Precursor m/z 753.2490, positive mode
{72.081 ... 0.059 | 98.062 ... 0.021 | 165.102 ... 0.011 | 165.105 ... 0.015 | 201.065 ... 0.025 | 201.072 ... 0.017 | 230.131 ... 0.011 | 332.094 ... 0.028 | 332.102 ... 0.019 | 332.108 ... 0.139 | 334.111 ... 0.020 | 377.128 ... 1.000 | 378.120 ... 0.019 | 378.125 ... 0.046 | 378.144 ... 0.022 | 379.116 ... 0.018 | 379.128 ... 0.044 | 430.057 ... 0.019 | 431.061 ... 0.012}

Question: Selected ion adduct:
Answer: [2M+H]+
Question: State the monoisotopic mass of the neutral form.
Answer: 376.1205
Question: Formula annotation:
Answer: C17H20N4O4S
Question: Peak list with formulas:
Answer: 377.128 C17H21N4O4S+, 72.081 C4H10N+
Question: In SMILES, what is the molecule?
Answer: NC(=O)Cc1ccc(NS(=O)(=O)c2c[nH]c(C(=O)N3CCCC3)c2)cc1
Question: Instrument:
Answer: Bruker timsTOF Pro 2
Question: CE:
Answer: 40 eV
Question: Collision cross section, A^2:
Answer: 259.0
